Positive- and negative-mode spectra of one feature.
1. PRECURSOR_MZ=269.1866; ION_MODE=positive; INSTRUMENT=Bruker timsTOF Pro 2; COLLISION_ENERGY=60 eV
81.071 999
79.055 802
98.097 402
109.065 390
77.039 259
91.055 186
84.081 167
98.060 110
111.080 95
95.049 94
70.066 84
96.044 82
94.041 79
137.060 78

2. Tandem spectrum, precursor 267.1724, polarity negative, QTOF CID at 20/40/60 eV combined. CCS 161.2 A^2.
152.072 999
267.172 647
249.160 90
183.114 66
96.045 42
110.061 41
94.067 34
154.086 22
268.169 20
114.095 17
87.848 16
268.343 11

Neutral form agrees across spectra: 268.1793 from 269.1866 as [M+H]+, 268.1797 from 267.1724 as [M-H]-.
Provide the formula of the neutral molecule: C14H24N2O3. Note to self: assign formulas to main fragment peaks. from the [M+H]+ precursor, 109.065 C7H9O+, 98.097 C6H12N+, 81.071 C6H9+, 79.055 C6H7+, 77.039 C6H5+. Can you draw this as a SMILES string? CC1CCN(C(=O)CCC2(C)CCC(=O)N2)CC1O.
